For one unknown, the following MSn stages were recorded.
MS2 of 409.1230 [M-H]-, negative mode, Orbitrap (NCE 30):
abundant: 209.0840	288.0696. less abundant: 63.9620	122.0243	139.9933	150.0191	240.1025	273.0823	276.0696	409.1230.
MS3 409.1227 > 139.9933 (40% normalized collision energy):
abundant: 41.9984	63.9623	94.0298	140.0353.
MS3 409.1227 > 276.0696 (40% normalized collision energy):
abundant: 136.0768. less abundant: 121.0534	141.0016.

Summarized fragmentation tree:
C22H21N2O4S- -(C16H17N2O2)-> C6H4O2S-
C22H21N2O4S- -(C8H7NO)-> C14H14NO3S-
Formula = C22H22N2O4S
Smiles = COc1ccccc1N(C)S(=O)(=O)c1ccc(C(=O)NCc2ccccc2)cc1
